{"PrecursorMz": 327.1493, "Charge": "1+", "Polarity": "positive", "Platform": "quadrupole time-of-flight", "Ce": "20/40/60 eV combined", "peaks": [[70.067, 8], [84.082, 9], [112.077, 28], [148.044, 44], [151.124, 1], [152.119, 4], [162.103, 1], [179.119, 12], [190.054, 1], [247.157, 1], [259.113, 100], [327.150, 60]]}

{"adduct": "[M+H]+", "formula": "C14H22N4O3S", "smiles": "C1CCC(Cn2cccn2)N1C(=O)C1CCCN1S(C)(=O)=O"}
